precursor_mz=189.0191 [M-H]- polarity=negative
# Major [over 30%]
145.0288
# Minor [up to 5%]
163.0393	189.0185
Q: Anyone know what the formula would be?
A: C10H6O4
Q: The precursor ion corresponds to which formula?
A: C10H5O4-
Q: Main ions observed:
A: 145.0288 C9H5O2-
Q: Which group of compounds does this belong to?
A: Benzopyrans / 1-benzopyrans
Q: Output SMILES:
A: O=C(O)c1cc(=O)c2ccccc2o1
Q: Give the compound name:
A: chromocarb
Q: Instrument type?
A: Orbitrap ID-X
Q: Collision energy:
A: 15% (normalized)
